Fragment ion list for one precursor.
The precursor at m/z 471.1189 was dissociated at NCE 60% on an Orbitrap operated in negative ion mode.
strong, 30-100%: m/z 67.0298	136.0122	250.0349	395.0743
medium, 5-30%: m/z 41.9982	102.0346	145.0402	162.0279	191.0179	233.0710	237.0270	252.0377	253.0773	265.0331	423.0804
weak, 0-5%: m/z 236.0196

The [M-H]- assignment implies a neutral mass of 471.1189 + 1.0073 = 472.1262 Da.
204 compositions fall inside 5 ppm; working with C22H16F4N6O2 (-1.9 ppm; RDBE 16).
Can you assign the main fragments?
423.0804 C20H10F3N6O2-, loss of C2H5F
162.0279 C5H3F3N3-, loss of C17H12FN3O2
145.0402 C8H5N2O-, loss of C14H10F4N4O
136.0122 C3HF3N3-, loss of C19H14FN3O2
41.9982 CNO-, loss of C21H15F4N5O; cyanate
Rough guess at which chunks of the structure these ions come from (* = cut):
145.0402 *c1n[nH]c(=O)c2ccccc12
136.0122 *c1nc(C(F)(F)F)nn1*
Identity: Fluzoparib, C22H16F4N6O2, structure O=C(c1cc(Cc2n[nH]c(=O)c3ccccc23)ccc1F)N1CCn2nc(C(F)(F)F)nc2C1.
